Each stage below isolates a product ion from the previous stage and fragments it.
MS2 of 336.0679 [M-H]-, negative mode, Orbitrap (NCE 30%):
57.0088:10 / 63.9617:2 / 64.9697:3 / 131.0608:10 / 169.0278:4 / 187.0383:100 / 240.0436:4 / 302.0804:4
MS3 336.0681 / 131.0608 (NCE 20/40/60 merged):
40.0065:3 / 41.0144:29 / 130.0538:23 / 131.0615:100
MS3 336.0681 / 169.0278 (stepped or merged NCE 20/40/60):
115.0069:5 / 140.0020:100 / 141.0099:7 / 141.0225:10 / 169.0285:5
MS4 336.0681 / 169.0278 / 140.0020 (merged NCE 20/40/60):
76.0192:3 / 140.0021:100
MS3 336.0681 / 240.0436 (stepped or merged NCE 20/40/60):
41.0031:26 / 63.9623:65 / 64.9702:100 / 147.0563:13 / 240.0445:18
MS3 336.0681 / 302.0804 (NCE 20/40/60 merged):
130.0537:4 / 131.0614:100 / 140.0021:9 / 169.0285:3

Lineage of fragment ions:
C14H15ClN5OS-, minus C8H9NOS gives C6H6ClN4-, minus CH3N gives C5H3ClN3-
C14H15ClN5OS-, minus H2S gives C14H13ClN5O-
{"formula": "C14H16ClN5OS", "smiles": "Cc1ccc(NC(=S)NNC(=O)c2c(Cl)c(C)nn2C)cc1"}
